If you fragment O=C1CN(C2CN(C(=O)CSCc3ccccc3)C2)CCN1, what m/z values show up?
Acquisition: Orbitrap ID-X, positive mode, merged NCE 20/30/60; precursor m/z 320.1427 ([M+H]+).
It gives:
strong (>30%): 91.0539
medium (5-30%): 111.0913 128.1180 139.0864 156.1130 261.1056 292.1480 320.1426
weak (<5%): 56.0492 65.0382 82.0647 85.0757
